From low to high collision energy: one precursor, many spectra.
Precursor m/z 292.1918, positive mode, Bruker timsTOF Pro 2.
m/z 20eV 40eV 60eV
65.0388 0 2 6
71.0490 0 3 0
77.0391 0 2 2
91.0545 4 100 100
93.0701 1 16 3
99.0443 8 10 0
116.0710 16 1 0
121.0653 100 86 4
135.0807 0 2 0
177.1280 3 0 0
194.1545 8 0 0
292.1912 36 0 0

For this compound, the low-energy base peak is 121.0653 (C8H9O+) and the high-energy base peak is 91.0545 (C7H7+).
How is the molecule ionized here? [M+H]+. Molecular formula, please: C17H25NO3. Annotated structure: COc1ccccc1CC(NC(=O)C1CCOC1)C(C)C.
